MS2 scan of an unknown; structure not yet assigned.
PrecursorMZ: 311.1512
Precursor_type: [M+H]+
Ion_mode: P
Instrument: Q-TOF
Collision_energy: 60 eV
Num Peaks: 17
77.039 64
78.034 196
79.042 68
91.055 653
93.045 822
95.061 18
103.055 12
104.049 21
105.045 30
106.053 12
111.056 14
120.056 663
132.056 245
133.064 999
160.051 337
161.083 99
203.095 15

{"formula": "C17H18N4O2", "smiles": "Cc1ccc(OCC(=O)N(C)Cc2nnc3ccccn23)cc1"}
